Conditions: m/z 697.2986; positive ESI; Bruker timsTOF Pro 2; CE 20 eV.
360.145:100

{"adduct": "[2M+Na]+", "formula": "C18H19N5O2"}
